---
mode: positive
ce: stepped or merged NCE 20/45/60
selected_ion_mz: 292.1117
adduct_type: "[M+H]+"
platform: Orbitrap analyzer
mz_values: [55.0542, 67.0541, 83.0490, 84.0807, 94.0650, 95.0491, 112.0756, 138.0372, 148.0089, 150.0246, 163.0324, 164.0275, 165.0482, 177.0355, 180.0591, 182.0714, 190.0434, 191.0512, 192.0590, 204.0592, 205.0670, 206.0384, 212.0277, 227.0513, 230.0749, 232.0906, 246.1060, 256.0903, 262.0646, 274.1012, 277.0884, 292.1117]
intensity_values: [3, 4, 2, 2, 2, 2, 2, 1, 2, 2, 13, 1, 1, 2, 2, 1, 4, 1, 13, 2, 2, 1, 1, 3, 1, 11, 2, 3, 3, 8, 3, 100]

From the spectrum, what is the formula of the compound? C14H17N3O2S. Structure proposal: CCc1cc2c(N3CC(C)C(C(=O)O)C3)ncnc2s1.
